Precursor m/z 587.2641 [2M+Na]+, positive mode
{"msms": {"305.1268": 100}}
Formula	C17H18N2O2
Fragments	305.1268 C17H18N2NaO2+
Instrument	Bruker timsTOF Pro 2
Collision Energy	20 eV
Ccs	236.7
